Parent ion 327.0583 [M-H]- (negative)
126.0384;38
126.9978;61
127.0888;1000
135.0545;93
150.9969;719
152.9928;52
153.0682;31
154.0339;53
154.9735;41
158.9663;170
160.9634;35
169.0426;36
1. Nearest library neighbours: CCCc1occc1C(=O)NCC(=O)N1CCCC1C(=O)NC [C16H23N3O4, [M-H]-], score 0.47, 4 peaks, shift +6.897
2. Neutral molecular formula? C14H17ClN2O3S
3. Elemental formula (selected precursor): C14H16ClN2O3S-
4. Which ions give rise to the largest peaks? 154.0339 C7H8NOS-, 127.0888 C6H11N2O-, 126.9978 C4H3N2OS-
5. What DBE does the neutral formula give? 7
6. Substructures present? amide; benzene ring; piperidine; aryl chloride
7. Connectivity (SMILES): NC(=O)C1CCCN(C(=O)CS(=O)c2cccc(Cl)c2)C1
8. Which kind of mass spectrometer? Bruker timsTOF Pro 2
9. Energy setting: 40 eV
10. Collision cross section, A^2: 171.9
